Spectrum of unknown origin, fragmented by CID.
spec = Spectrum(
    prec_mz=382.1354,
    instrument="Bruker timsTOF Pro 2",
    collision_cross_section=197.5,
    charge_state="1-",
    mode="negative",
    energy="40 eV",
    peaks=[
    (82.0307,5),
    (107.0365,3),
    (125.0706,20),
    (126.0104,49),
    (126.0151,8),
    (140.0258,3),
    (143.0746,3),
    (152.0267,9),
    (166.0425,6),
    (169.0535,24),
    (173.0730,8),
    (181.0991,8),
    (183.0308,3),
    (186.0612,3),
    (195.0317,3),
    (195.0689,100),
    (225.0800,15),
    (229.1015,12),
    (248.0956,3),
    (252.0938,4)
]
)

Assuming [M-H]-, subtracting the adduct gives 382.1354 + 1.0073 = 383.1427 Da for the neutral.
Of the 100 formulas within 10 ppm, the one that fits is C18H26ClN3O2S (-2.0 ppm, RDBE 7).
Fragment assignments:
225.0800 C11H14ClN2O-, loss of C7H11NOS
195.0689 C10H12ClN2-, loss of C8H13NO2S
169.0535 C8H10ClN2-, loss of C10H15NO2S
126.0104 C6H5ClN-, loss of C12H20N2O2S
125.0706 C6H9N2O-, loss of C12H16ClNOS
Portions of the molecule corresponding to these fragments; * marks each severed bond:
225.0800 *C(=O)N1CCN(c2cccc(Cl)c2)CC1
195.0689 *N1CCN(c2cccc(Cl)c2)CC1
126.0104 *N(*)c1cccc(Cl)c1
The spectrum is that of N-{1-[4-(3-chlorophenyl)piperazin-1-yl]-4-(methylsulfanyl)-1-oxobutan-2-yl}propanamide, C18H26ClN3O2S, SMILES O=C(CC)NC(CCSC)C(=O)N1CCN(c2cccc(Cl)c2)CC1.
